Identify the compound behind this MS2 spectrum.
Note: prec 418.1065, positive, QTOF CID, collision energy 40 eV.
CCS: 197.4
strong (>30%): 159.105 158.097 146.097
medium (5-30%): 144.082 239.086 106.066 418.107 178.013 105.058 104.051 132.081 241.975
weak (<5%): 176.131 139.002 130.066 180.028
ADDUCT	[M+H]+
FORMULA	C20H20FN3O2S2
GROUPS	aniline nitrogen, sulfonamide, benzene ring, pyrrolidine, thiazole, aryl fluoride
SMILES	O=S(=O)(NCC1CCN(c2ccccc2)C1)c1csc(-c2ccc(F)cc2)n1
